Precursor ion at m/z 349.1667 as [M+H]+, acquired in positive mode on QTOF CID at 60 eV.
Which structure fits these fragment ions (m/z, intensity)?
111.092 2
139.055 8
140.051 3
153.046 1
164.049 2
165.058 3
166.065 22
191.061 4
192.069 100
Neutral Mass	348.1586
Precursor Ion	C20H21N4O2+
Fragments	192.069 C13H8N2+, 191.061 C13H7N2+, 166.065 C12H8N+
Formula	C20H20N4O2
Rdbe	13
Groups	amide, lactam, aniline nitrogen, nitrile, benzene ring
Name	4-{[3-(7-methyl-5-oxo-1,4-diazepane-1-carbonyl)phenyl]amino}benzonitrile
Smiles	C1CNC(=O)CC(C)N1C(=O)c1cccc(Nc2ccc(C#N)cc2)c1
